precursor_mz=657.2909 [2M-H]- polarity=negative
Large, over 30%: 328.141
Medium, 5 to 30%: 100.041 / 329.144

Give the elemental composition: C16H19N5O3. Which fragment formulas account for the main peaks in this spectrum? 328.141 C16H18N5O3-, 100.041 C4H6NO2-. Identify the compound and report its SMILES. Cc1cc(C)n(-c2ccc(CNC(=O)N3CC(C(=O)O)C3)cn2)n1. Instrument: Bruker timsTOF Pro 2. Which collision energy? 20 eV. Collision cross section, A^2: 251.9.
